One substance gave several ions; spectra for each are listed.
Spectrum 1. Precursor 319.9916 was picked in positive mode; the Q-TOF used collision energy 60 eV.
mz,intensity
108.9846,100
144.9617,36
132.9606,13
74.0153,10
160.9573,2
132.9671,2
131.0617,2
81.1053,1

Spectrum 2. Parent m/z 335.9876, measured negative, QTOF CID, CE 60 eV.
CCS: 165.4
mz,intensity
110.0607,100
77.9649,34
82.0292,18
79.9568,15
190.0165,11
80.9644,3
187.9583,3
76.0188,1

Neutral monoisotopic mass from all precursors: 336.9949 from 319.9916 as [M+H-H2O]+, 336.9949 from 335.9876 as [M-H]-.
Q: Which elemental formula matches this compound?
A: C12H13Cl2NO4S
Q: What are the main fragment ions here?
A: from the [M-H]- precursor, 190.0165 C6H8NO4S-; 110.0607 C6H8NO-; 82.0292 C4H4NO-; 79.9568 O3S-; 77.9649 NO2S-
Q: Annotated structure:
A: C1(C(=O)O)CCC(NS(=O)(=O)c2c(Cl)cccc2Cl)C1
